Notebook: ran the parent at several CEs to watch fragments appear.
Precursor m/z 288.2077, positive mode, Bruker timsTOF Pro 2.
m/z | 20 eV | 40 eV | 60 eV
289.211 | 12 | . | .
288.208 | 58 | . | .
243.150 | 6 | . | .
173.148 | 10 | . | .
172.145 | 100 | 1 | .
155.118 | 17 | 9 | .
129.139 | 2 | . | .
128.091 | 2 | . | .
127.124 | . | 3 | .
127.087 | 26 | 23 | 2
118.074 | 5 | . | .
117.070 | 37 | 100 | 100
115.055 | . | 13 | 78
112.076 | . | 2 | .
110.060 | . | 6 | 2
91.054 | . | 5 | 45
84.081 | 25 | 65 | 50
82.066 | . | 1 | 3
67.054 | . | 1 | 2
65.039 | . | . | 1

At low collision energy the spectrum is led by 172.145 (C8H18N3O+); at high energy, 117.070 (C9H9+) takes over.
ADDUCT	[M+H]+
FRAGMENTS	172.145 C8H18N3O+; 155.118 C8H15N2O+; 127.087 C6H11N2O+; 117.070 C9H9+; 115.055 C9H7+; 91.054 C7H7+; 84.081 C5H10N+
FORMULA	C17H25N3O
SMILES	CN(C)C1CCCN(C(=O)NC2CCc3ccccc32)C1
